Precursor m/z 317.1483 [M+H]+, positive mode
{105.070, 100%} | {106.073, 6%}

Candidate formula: C17H20N2O4
Fragment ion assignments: 105.070 C8H9+
Which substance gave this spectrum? ethyl 2-[1-(5-methyl-1,2-oxazol-3-yl)-N-[(4-methylphenyl)methyl]formamido]acetate
What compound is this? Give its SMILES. CCOC(=O)CN(Cc1ccc(C)cc1)C(=O)c1cc(C)on1
MS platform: Bruker timsTOF Pro 2
CE: 20 eV
Collision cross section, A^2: 178.8
